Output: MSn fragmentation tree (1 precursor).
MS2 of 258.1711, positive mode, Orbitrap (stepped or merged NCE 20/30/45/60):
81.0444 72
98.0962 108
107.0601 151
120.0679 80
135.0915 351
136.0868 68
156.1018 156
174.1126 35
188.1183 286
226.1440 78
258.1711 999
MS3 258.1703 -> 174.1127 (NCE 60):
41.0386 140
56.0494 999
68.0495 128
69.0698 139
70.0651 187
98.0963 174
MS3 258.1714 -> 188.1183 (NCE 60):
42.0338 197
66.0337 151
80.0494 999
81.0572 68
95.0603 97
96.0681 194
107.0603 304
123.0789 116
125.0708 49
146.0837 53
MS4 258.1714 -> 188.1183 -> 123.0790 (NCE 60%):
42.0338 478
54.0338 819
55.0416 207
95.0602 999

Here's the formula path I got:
C14H20N5+ -(C3H6N2)-> C11H14N3+ -(C5H5)-> C6H9N3+
Which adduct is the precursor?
[M+H]+
Which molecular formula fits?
C14H19N5
Identify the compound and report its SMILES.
Cc1cnc(C)c(N2CCC(c3ncc[nH]3)CC2)n1
